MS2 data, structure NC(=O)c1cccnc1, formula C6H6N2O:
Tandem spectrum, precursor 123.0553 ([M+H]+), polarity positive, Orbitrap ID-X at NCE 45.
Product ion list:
{53.0385 | 12; 78.0337 | 5 = C5H4N+; 80.0493 | 100 = C5H6N+; 96.0443 | 29; 106.0286 | 2 = C6H4NO+; 123.0553 | 21 = C6H7N2O+}
